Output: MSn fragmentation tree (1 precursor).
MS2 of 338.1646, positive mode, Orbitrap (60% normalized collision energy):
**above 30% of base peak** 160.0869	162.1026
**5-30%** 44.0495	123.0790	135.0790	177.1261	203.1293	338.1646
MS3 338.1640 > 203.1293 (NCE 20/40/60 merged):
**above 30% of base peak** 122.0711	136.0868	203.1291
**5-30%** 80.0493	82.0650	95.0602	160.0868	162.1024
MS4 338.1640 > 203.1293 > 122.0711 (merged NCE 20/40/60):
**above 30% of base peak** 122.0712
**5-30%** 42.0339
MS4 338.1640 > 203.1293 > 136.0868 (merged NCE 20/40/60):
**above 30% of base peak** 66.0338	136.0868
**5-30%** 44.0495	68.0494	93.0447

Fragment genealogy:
C15H24N5O2S+ -(C4H9NO2S)-> C11H15N4+ -(C5H7N)-> C6H8N3+
C15H24N5O2S+ -(C4H9NO2S)-> C11H15N4+ -(C4H5N)-> C7H10N3+
Adduct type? [M+H]+. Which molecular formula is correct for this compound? C15H23N5O2S. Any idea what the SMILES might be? Cc1cc(N2CC3CN(S(=O)(=O)N4CCCC4)CC3C2)ncn1. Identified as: 4-methyl-6-[5-(pyrrolidine-1-sulfonyl)-octahydropyrrolo[3,4-c]pyrrol-2-yl]pyrimidine.
